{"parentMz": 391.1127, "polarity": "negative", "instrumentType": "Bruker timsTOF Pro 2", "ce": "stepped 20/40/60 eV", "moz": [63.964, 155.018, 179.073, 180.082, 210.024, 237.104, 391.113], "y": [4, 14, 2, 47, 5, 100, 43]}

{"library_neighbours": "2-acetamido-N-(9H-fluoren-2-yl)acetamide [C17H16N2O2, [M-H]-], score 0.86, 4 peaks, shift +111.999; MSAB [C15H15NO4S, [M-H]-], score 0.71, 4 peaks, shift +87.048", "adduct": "[M-H]-", "formula": "C22H20N2O3S", "smiles": "O=C(CNS(=O)(=O)Cc1ccccc1)Nc1ccc2c(c1)Cc1ccccc1-2"}
